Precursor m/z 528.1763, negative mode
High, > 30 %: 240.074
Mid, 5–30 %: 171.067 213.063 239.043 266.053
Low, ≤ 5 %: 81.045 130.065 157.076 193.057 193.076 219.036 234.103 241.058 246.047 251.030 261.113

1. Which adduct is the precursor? [M-H]-
2. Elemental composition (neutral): C28H22F3N7O
3. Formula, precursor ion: C28H21F3N7O-
4. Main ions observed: 261.113 C16H13N4-
5. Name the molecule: Nilotinib
6. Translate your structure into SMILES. Cc1cn(-c2cc(NC(=O)c3ccc(C)c(Nc4nccc(-c5cccnc5)n4)c3)cc(C(F)(F)F)c2)cn1
7. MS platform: Orbitrap ID-X
8. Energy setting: NCE 60
